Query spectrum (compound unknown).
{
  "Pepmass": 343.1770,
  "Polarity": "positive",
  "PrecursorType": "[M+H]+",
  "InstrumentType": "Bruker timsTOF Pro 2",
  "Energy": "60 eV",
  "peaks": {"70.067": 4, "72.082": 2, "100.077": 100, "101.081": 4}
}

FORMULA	C18H22N4O3
GROUPS	amide; tertiary amine; nitrile; benzene ring; piperazine; morpholine
SMILES	N#Cc1ccc(C(=O)N2CCN(C(=O)CN3CCOCC3)CC2)cc1
